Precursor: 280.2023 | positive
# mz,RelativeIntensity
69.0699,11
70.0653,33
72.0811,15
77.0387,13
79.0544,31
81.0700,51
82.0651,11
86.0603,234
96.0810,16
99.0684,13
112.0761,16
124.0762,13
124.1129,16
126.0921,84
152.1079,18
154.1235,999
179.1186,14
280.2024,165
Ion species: [M+H]+. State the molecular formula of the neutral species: C15H25N3O2. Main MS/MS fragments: 154.1235 C9H16NO+; 126.0921 C7H12NO+; 86.0603 C4H8NO+; 81.0700 C6H9+; 79.0544 C6H7+; 70.0653 C4H8N+. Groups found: tertiary amine, morpholine. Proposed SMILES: CC(C)(C)c1nc(CN2CCOC(C3CCC3)C2)no1. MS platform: Bruker timsTOF Pro 2. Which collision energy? 20/40/60 eV combined. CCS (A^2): 174.2.
